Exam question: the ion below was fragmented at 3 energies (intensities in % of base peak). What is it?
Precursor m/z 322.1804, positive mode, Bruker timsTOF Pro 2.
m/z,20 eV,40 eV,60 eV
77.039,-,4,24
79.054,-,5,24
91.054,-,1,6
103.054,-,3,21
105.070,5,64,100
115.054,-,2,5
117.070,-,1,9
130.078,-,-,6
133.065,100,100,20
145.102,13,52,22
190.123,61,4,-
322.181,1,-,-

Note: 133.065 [C9H9O+] is the top peak at low CE, replaced by 105.070 [C8H9+] once the energy is high.
1. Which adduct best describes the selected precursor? [M+H]+
2. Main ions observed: 190.123 C12H16NO+, 145.102 C11H13+, 133.065 C9H9O+, 105.070 C8H9+, 103.054 C8H7+, 79.054 C6H7+, 77.039 C6H5+
3. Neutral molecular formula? C21H23NO2
4. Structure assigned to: N-(3,4-dihydro-2H-1-benzopyran-4-yl)-2-(5,6,7,8-tetrahydronaphthalen-2-yl)acetamide
5. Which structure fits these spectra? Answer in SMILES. c1ccc2c(c1)C(NC(=O)Cc1ccc3c(c1)CCCC3)CCO2
